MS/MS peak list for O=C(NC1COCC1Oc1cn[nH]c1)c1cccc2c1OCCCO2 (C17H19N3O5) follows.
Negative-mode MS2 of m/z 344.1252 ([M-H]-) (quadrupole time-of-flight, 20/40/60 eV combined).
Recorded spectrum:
strong (>30%): 344.125 303.086 82.017
medium (5-30%): 221.069 192.066 234.077 152.035 151.052 191.058
weak (<5%): 314.114 220.062 121.041 150.044 148.040 287.104 175.028
